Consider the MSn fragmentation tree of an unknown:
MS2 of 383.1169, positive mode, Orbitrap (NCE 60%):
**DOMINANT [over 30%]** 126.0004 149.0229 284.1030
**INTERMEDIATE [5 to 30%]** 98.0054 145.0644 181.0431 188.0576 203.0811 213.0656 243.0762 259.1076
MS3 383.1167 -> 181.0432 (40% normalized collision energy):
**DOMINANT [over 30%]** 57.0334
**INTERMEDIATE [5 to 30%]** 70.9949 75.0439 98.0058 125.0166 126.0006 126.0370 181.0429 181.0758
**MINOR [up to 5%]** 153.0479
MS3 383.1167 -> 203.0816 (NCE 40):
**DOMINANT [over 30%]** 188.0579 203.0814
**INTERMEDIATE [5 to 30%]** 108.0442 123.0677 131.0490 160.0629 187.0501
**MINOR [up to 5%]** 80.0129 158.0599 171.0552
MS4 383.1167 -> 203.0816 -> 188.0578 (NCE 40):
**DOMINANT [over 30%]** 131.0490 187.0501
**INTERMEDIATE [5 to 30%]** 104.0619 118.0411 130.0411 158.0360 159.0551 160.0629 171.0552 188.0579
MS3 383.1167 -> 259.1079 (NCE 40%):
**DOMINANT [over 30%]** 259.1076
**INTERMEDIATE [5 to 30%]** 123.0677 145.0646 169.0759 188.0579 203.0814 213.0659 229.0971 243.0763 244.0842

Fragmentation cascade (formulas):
C19H19N4O3S+ -(C11H10N2O2)-> C8H9N2OS+
C19H19N4O3S+ -(C8H8N2OS)-> C11H11N2O2+ -(CH3)-> C10H8N2O2+
adduct: [M+H]+
formula: C19H18N4O3S
smiles: COc1ccccc1-c1ccc(=O)n(C2CN(C(=O)c3scnc3C)C2)n1
